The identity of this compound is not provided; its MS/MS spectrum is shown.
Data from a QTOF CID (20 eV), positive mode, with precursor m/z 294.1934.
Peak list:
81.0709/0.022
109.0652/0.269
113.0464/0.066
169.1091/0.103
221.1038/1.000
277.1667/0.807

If [M+H]+ is correct, the neutral compound is 294.1934 - 1.0073 = 293.1861 Da.
At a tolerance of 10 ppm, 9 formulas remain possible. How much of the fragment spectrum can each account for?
C12H28N3O3P -2.4 ppm, 88%
C14H23N5O2 +3.2 ppm, 100%
C9H24ClN9 +6.2 ppm, 81%
C13H27NO6 +7.8 ppm, 80%
Taking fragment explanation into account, C14H23N5O2 ranks highest (+3.2 ppm; RDBE 6).
Breaking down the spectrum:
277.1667 C14H21N4O2+, loss of ammonia (H3N)
221.1038 C10H13N4O2+, loss of C4H11N
169.1091 C7H13N4O+, loss of C7H11NO
113.0464 C3H5N4O+, loss of C11H19NO
109.0652 C7H9O+, loss of C7H15N5O
Cleavage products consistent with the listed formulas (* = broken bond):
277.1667 *C(=O)C1CCCCC1NC(=O)c1ncn(C(C)(C)C)n1
221.1038 *C(=O)C1CCCCC1NC(=O)c1ncn(*)n1
169.1091 *NC(=O)c1ncn(C(C)(C)C)n1
113.0464 *NC(=O)c1ncn(*)n1
Solution: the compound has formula C14H23N5O2 and SMILES CC(C)(C)n1cnc(C(=O)NC2CCCCC2C(N)=O)n1.
